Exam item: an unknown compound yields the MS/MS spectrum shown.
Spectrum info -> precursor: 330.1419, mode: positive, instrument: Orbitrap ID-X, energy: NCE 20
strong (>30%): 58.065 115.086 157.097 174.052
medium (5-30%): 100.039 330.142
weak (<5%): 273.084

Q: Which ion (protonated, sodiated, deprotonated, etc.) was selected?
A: [M+H]+
Q: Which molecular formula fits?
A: C15H18F3N3O2
Q: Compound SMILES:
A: NC(CC(=O)NCC(=O)NC1CC1)Cc1cc(F)c(F)cc1F
